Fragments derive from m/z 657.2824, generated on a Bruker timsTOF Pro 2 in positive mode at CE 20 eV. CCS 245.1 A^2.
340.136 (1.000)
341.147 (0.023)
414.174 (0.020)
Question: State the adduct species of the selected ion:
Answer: [2M+Na]+
Question: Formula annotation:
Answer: C13H18F3N5O
